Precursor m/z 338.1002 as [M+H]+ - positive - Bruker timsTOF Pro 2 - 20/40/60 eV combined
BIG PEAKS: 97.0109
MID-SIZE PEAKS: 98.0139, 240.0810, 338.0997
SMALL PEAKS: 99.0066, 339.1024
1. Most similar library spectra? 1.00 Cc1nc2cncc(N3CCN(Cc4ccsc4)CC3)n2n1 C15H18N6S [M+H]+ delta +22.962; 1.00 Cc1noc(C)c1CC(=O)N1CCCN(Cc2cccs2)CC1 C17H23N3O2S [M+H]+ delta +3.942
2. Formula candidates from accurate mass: C17H14F3NO3 (+1.0 ppm), C7H12F5N7O3 (+2.2 ppm), C15H19N3O2S2 (+3.1 ppm); 82 CHNOPSFCl formulas within 10 ppm
3. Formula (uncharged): C15H19N3O2S2
4. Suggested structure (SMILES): n1c(C(=O)N2CCN(Cc3cccs3)CC2)csc1COC
